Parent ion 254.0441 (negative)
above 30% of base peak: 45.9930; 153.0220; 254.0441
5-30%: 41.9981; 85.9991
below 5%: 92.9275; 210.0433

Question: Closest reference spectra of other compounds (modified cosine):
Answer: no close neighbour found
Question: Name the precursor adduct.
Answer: [M-H]-
Question: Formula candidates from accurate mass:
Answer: C7H14FN3O2S2 (+0.9 ppm), C7H6FN7O3 (-0.9 ppm), C9H18ClNOS2 (-1.8 ppm), C9H10ClN5O2 (-3.6 ppm); 13 CHNOPSFCl formulas within 5 ppm
Question: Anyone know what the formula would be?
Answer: C9H10ClN5O2
Question: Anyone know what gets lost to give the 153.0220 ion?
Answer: C2H3N3O2
Question: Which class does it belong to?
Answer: Organonitrogen compounds / Guanidines
Question: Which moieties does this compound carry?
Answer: nitro; guanidine; pyridine; aryl chloride
Question: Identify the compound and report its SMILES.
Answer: O=[N+]([O-])NC1=NCCN1Cc1ccc(Cl)nc1
Question: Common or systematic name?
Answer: Imidacloprid
Question: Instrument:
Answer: Orbitrap ID-X
Question: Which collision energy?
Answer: merged NCE 20/30/60
